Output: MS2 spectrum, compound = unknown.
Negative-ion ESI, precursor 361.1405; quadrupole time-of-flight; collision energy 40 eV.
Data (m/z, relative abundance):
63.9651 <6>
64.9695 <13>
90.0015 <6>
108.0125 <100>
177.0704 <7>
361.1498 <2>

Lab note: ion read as [M-H]-, so M = 361.1405 + 1.0073 = 362.1478 Da.
Taking C16H24F2N2O3S from the 90 candidates at 10 ppm (+0.6 ppm error, RDBE 5).
How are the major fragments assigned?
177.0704 C6H13N2O2S-, loss of C10H10F2O
108.0125 C2H6NO2S-, loss of C14H17F2NO
90.0015 C2H4NOS-, loss of C14H19F2NO2
64.9695 HO2S-, loss of C16H22F2N2O
The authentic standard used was 1-{[4-(difluoromethoxy)-3,5-dimethylphenyl]methyl}-N-ethylpyrrolidine-3-sulfonamide, C16H24F2N2O3S, SMILES CCNS(=O)(=O)C1CCN(Cc2cc(C)c(OC(F)F)c(C)c2)C1.
